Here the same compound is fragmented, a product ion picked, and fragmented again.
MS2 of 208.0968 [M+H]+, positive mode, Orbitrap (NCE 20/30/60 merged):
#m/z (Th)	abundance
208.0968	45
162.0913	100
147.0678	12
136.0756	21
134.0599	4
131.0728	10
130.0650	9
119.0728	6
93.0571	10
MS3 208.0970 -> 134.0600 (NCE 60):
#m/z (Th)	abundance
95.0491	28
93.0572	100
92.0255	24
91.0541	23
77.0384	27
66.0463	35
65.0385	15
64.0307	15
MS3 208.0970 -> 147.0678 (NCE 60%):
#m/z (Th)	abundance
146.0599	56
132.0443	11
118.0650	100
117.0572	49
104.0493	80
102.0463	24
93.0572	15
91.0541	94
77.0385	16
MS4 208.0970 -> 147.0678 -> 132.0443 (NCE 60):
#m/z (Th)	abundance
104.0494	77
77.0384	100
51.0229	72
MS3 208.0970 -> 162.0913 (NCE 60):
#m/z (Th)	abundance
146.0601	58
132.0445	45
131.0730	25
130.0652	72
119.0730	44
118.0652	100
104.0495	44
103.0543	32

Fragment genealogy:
C11H14NO3+ -(C3H6O2)-> C8H8NO+
C11H14NO3+ -(C2H5O2)-> C9H9NO+ -(CH3)-> C8H6NO+
C11H14NO3+ -(CH2O2)-> C10H12NO+
Empirical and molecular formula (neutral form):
C11H13NO3
Give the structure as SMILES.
COc1ccc2c(c1)NC(C(=O)O)CC2
Known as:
7-Methoxy-1,2,3,4-tetrahydroquinoline-2-carboxylic acid
